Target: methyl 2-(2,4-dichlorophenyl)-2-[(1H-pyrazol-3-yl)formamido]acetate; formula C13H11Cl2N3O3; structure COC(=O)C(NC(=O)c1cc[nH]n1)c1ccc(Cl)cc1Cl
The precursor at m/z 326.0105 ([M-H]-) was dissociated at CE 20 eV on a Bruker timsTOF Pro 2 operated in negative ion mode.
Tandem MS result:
{249.994, 21}  {258.008, 22}  {293.985, 100}  {326.009, 4}
CCS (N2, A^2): 174.1
